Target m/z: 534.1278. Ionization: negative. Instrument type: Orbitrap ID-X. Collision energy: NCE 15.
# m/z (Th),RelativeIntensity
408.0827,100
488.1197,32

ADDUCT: [M+HCOO]-
FORMULA: C25H23N5O2S2
PRECURSOR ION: C26H24N5O4S2-
FRAGMENTS: 488.1197 C25H22N5O2S2-
CLASS: 1,4-benzodiazepines
SMILES: N#Cc1ccc2c(c1)CN(S(=O)(=O)c1cccs1)C(Cc1ccccc1)CN2Cc1cnc[nH]1
